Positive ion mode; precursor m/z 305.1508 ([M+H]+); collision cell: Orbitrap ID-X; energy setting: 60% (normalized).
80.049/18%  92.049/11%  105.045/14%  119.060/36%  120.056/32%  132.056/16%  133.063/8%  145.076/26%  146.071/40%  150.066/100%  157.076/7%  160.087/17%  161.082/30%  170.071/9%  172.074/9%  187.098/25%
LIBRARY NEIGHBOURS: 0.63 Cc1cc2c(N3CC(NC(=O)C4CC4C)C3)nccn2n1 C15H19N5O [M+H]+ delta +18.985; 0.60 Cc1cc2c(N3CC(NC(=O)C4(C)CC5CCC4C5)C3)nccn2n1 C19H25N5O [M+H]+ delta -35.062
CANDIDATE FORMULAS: C17H16N6 (-0.4 ppm), C11H23F3N2O2S (+1.0 ppm), C14H22F2N2OS (+4.7 ppm), C16H20F4O (-4.9 ppm); 16 CHNOPSFCl formulas within 5 ppm
FORMULA: C17H16N6
GROUPS: benzene ring, imidazole, pyrazole
SMILES: Cc1cc2c(N3CC(n4cnc5ccccc54)C3)nccn2n1
